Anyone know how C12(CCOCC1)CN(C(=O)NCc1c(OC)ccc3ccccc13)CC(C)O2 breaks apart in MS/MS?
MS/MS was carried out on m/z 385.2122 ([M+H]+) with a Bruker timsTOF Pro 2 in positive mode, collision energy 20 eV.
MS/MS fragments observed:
strong (>30%): 171.0810 198.1132 227.1398
medium (5-30%): 183.1133 385.2125
weak (<5%): 168.1023 170.0819 172.1337 209.1290
